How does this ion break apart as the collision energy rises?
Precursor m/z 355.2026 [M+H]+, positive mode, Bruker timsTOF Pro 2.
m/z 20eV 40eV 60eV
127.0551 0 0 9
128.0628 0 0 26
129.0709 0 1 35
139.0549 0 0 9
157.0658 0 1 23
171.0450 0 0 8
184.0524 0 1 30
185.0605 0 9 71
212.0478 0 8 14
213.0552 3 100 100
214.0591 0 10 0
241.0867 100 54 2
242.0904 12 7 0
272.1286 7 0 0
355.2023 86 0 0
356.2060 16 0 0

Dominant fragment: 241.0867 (C15H13O3+) at low energy, 213.0552 (C13H9O3+) at high energy.
Which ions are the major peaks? 241.0867 C15H13O3+; 213.0552 C13H9O3+; 185.0605 C12H9O2+; 184.0524 C12H8O2+; 157.0658 C11H9O+
Assigned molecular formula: C21H26N2O3
Proposed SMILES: CCOc1ccccc1Oc1ccccc1C(=O)N1CCC(NC)CC1
